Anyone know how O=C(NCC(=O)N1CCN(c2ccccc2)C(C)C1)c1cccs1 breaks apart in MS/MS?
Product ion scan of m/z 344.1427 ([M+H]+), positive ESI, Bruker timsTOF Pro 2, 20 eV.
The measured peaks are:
110.9904 : 0.034
140.0167 : 0.057
168.0118 : 0.133
177.1391 : 1.000
344.1432 : 0.257
Collision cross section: 174.9
